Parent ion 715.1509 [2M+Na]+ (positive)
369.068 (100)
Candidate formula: C17H15FN2O3S. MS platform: Bruker timsTOF Pro 2. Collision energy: 40 eV. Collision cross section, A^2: 248.4.
